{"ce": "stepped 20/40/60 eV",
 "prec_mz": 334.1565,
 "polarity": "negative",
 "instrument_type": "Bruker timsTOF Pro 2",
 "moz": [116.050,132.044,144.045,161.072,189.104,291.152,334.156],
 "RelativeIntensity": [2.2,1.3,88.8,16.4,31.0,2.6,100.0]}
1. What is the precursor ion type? [M-H]-
2. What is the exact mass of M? 335.1634
3. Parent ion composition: C20H20N3O2-
4. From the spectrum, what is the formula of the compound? C20H21N3O2
5. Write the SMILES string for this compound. O=C1Cc2cc(CNC(=O)NCC3CC3c3ccccc3)ccc2N1
